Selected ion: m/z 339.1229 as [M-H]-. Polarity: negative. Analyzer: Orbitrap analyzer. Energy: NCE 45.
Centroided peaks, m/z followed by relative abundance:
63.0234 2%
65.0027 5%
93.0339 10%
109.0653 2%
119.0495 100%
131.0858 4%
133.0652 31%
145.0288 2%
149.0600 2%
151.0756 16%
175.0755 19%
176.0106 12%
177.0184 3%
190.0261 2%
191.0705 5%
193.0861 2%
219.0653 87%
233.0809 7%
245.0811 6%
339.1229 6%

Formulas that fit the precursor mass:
C13H23ClF2N4S (+0.5 ppm), C20H20O5 (-2.6 ppm), C13H25FN2O3S2 (+3.3 ppm), C11H22F2N6S2 (-4.0 ppm), C9H21F4N4O3P (+4.2 ppm); 32 CHNOPSFCl formulas within 5 ppm
What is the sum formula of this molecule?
C20H20O5
MS2 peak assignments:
233.0809 C13H13O4-; 219.0653 C12H11O4-; 176.0106 C9H4O4-; 175.0755 C11H11O2-; 151.0756 C9H11O2-; 133.0652 C9H9O-; 119.0495 C8H7O-; 93.0339 C6H5O-
Classification:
Phenylpropanoids and polyketides / Flavonoids
Natural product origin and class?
Shikimates and Phenylpropanoids > Flavonoids
Molecular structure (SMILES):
CC(C)=CCc1c(O)cc(O)c2c1OC(c1ccc(O)cc1)CC2=O
Identify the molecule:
8-Prenylnaringenin
